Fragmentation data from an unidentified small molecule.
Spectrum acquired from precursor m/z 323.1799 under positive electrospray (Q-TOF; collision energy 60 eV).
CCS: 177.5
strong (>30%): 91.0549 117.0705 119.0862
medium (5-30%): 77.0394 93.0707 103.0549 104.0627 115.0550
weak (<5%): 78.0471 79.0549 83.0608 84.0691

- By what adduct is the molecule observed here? [M+H]+
- Which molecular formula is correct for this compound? C17H26N2O2S
- In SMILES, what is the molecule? CCc1ccccc1CN1CCN(C2CCS(=O)(=O)C2)CC1
